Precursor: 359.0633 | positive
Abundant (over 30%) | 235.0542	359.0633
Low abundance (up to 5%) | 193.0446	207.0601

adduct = [M+H]+
formula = C16H14N4O2S2
fragments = 207.0601 C10H11N2OS+
rdbe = 12
smiles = Cc1sc2[nH]c(CCc3nc(-c4ccsc4)no3)nc(=O)c2c1C
instrument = Bruker timsTOF Pro 2
collision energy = 20 eV
ccs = 180.0
